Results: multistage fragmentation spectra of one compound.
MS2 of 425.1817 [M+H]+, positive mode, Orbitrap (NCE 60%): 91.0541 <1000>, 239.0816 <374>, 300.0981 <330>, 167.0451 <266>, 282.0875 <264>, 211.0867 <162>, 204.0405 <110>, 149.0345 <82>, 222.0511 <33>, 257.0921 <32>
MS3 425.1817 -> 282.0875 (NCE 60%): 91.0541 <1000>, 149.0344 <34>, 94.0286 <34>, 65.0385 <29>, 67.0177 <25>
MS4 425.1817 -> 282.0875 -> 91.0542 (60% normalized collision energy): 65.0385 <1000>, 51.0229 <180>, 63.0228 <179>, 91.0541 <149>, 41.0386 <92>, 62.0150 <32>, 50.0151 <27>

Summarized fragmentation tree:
C22H25N4O5+ -(C7H13NO2)-> C15H12N3O3+ -(C8H5N3O3)-> C7H7+
1. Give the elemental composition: C22H24N4O5
2. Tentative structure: c12[nH]c(=O)n(Cc3ccccc3)c(=O)c1n(C)cc2C(=O)N1CCC(C(=O)OC)CC1
